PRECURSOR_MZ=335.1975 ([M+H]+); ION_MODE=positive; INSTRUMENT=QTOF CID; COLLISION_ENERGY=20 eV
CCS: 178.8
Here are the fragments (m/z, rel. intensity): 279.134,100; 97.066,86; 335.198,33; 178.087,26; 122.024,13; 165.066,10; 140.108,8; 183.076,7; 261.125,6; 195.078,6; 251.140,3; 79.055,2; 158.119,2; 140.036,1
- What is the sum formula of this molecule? C18H26N2O4
- Functional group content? amide, pyridine, morpholine
- Chemical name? 4-[2-(2-methylpropoxy)pyridine-3-carbonyl]-1,8-dioxa-4-azaspiro[5.5]undecane
- Can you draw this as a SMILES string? CC(C)COc1ncccc1C(=O)N1CCOC2(CCCOC2)C1
